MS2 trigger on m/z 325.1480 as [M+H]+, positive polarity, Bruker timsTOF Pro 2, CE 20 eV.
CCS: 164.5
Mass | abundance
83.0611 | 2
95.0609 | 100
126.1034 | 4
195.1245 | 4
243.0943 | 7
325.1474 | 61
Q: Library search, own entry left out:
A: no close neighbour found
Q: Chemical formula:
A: C15H18F2N4O2
Q: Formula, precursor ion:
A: C15H19F2N4O2+
Q: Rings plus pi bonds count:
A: 8
Q: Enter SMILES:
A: CN(Cc1cnn(C)c1)C(=O)NCCOc1ccc(F)c(F)c1
Q: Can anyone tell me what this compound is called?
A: 1-[2-(3,4-difluorophenoxy)ethyl]-3-methyl-3-[(1-methyl-1H-pyrazol-4-yl)methyl]urea
